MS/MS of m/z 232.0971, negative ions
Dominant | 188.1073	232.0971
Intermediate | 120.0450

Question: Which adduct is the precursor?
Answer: [M-H]-
Question: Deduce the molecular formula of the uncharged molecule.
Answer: C13H15NO3
Question: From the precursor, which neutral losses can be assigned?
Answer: CO2 (carbon dioxide) to 188.1073
Question: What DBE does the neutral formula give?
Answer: 7
Question: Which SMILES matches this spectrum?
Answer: O=C(O)C1CCCN(C(=O)c2ccccc2)C1
Question: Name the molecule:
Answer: 1-Benzoylpiperidine-3-carboxylic acid
Question: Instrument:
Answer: Orbitrap ID-X
Question: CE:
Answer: NCE 20%
